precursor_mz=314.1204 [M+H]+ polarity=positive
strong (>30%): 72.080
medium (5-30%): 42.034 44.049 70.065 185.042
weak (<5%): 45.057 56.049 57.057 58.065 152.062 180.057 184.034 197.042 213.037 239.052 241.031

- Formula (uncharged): C18H19NO2S
- Main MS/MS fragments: 213.037 C13H9OS+, 185.042 C12H9S+, 72.080 C4H10N+, 70.065 C4H8N+, 57.057 C3H7N+, 45.057 C2H7N+, 44.049 C2H6N+, 42.034 C2H4N+
- Identify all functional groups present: ketone, tertiary amine, benzene ring
- Give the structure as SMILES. CN(C)CCOc1ccc2c(c1)Sc1ccccc1CC2=O
- Instrument: Orbitrap ID-X
- Energy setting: NCE 60%
